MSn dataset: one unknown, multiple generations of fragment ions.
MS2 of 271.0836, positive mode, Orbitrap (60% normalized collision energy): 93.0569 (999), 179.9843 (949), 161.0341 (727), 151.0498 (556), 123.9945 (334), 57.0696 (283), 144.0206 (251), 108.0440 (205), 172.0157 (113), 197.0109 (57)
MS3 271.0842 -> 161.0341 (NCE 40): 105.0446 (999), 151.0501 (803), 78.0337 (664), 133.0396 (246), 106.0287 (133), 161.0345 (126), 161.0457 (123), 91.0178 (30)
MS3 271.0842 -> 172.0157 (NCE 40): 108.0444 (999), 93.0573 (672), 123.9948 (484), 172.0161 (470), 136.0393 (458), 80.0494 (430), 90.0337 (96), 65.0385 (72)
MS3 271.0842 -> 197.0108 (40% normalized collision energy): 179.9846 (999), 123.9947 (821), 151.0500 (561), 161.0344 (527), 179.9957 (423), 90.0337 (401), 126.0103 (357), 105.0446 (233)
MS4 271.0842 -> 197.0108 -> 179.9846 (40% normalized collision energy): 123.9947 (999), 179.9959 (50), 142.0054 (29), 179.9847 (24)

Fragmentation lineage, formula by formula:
C12H16ClN2O3+ -(C4H11ClO)-> C8H5N2O2+
C12H16ClN2O3+ -(C5H9NO)-> C7H7ClNO2+
C12H16ClN2O3+ -(C4H10O)-> C8H6ClN2O2+ -(H3N)-> C8H3ClNO2+
Adduct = [M+H]+
Formula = C12H15ClN2O3
Smiles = CC(C)(C)NC(=O)Nc1cc(C(=O)O)ccc1Cl
Name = 3-[(tert-butylcarbamoyl)amino]-4-chlorobenzoic acid
